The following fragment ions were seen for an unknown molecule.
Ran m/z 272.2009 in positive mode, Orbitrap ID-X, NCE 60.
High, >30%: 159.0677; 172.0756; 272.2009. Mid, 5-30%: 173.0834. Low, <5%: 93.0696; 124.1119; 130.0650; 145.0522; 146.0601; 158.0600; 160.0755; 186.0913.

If [M+H]+ is correct, the neutral compound is 272.2009 - 1.0073 = 271.1936 Da.
Neutral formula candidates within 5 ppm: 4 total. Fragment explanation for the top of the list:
C18H25NO 0.0 ppm, 100%
C8H23F2N7O +1.5 ppm, 31%
C15H26FNO2 -4.2 ppm, 2%
C13H25F4N +4.8 ppm, 0%
In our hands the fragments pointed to C18H25NO: 0.0 ppm, RDBE 7.
Working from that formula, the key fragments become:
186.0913 C12H12NO+, loss of C6H14
173.0834 C11H11NO+, loss of C7H15
172.0756 C11H10NO+, loss of C7H16
160.0755 C10H10NO+, loss of C8H16
159.0677 C10H9NO+, loss of C8H17
Fragment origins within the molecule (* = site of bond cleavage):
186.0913 *CCCc1cc(=O)c2ccccc2[nH]1
173.0834 *CCc1cc(=O)c2ccccc2[nH]1
172.0756 *CCc1cc(=O)c2ccccc2[nH]1
160.0755 *Cc1cc(=O)c2ccccc2[nH]1
Name: 2-Nonylquinolin-4(1h)-One; Formula: C18H25NO; SMILES: CCCCCCCCCc1cc(=O)c2ccccc2[nH]1
What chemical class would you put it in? Quinolines and derivatives
It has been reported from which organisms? Ruta graveolens, Pseudomonas aeruginosa
